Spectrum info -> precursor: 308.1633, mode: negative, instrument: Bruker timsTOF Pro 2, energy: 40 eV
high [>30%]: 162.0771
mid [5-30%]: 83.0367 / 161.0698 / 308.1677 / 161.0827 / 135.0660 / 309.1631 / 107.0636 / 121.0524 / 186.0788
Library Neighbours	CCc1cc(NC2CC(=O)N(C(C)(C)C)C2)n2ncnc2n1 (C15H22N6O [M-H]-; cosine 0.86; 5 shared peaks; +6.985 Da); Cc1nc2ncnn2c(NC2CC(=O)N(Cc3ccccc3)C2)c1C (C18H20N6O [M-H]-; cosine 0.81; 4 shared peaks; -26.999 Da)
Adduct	[M-H]-
Formula	C16H19N7
Fragments	162.0771 C7H8N5-, 161.0827 C8H9N4-, 161.0698 C7H7N5-
Name	N-{5-ethyl-[1,2,4]triazolo[1,5-a]pyrimidin-7-yl}-1-(pyridin-2-yl)pyrrolidin-3-amine
Smiles	CCc1cc(NC2CCN(c3ccccn3)C2)n2ncnc2n1
